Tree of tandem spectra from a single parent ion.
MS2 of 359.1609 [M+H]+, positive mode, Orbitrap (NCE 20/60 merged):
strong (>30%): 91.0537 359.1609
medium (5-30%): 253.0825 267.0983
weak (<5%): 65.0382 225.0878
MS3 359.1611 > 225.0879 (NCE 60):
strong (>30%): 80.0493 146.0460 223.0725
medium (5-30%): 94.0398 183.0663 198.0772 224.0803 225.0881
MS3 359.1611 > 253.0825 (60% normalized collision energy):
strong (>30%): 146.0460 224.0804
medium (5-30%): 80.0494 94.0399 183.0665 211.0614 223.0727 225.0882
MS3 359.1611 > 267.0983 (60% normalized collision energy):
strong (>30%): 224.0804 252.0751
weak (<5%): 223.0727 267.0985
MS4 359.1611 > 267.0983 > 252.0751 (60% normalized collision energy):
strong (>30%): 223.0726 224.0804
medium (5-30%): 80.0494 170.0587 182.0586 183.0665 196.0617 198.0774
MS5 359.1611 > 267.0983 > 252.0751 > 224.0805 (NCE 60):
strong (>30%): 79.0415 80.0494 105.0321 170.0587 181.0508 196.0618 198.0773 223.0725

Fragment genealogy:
C20H19N6O+ -(C9H10O)-> C11H9N6+
C20H19N6O+ -(C8H10)-> C12H9N6O+
C20H19N6O+ -(C7H8)-> C13H11N6O+ -(CH3)-> C12H8N6O+ -(CO)-> C11H8N6+
- Determine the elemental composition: C20H18N6O
- Deduced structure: COc1ccc(Nc2nc(NCc3ccccc3)c3nccnc3n2)cc1
